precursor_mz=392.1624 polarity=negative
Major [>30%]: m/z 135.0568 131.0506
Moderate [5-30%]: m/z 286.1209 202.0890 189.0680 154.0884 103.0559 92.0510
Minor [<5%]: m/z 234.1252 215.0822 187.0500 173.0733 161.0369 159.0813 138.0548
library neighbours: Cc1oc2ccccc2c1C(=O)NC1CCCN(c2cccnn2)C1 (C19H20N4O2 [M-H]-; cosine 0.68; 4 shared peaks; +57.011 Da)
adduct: [M-H]-
formula: C22H23N3O4
precursor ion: C22H22N3O4-
fragments: 286.1209 C15H16N3O3-, 202.0890 C12H12NO2-, 189.0680 C10H9N2O2-, 154.0884 C8H12NO2-, 135.0568 C7H7N2O-, 131.0506 C9H7O-, 103.0559 C8H7-, 92.0510 C6H6N-
groups: amide; benzene ring
smiles: N(C(=O)CCN(CC)C(=O)C1=Cc2ccccc2OC1)c1ccc(C(N)=O)cc1
name: 4-{3-[1-(2H-chromen-3-yl)-N-ethylformamido]propanamido}benzamide
instrument: Bruker timsTOF Pro 2
collision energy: 40 eV
ccs: 201.0
